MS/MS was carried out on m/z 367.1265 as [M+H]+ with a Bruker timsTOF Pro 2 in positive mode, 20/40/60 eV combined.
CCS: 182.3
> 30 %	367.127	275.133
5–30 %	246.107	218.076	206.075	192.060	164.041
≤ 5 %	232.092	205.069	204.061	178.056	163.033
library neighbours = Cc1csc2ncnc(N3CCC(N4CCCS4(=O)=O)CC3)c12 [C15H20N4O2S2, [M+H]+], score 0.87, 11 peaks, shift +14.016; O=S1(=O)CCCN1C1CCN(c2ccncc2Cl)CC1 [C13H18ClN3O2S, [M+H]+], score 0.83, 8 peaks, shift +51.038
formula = C16H22N4O2S2
smiles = CCc1cc2c(N3CCC(N4CCCS4(=O)=O)CC3)ncnc2s1
